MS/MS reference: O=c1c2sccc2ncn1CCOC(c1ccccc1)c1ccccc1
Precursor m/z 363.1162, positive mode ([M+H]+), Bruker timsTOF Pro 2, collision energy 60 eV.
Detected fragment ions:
128.0623[44] | 141.0705[52] | 151.0547[84] | 152.0628[1000] | 153.0127[26] = C6H5N2OS+ | 165.0707[936] = C13H9+ | 167.0861[542] = C13H11+
